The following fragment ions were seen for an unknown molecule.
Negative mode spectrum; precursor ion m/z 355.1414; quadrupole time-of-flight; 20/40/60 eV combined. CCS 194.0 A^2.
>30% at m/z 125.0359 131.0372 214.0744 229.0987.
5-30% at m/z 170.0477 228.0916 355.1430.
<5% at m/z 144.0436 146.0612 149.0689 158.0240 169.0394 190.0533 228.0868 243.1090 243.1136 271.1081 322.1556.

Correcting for [M-H]-, the parent compound comes out at 355.1414 + 1.0073 = 356.1487 Da.
Formula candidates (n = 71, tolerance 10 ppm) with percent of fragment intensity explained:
C18H20N4O4 +0.6 ppm, 99%
C11H20N10O2S -1.3 ppm, 99%
C12H21N8O3P +3.5 ppm, 99%
Rather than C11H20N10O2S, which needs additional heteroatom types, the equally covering C18H20N4O4 is selected (+0.6 ppm, RDBE 11).
The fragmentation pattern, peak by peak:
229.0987 C13H13N2O2-, loss of C5H6N2O2
228.0916 C13H12N2O2-, loss of C5H7N2O2
214.0744 C12H10N2O2-, loss of C6H9N2O2
146.0612 C9H8NO-, loss of C9H11N3O3
125.0359 C5H5N2O2-, loss of C13H14N2O2
Substructures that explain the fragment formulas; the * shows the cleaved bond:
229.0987 *C(C)CN(*)C(=O)c1cc2cc(OC)ccc2[nH]1
228.0916 *C(C)CN(*)C(=O)c1cc2cc(OC)ccc2[nH]1
214.0744 *CN(C*)C(=O)c1cc2cc(OC)ccc2[nH]1
146.0612 *c1cc2cc(OC)ccc2[nH]1
Hence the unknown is COc1ccc2[nH]c(C(=O)N3CC(C)OC(c4nc(C)no4)C3)cc2c1, corresponding to C18H20N4O4.
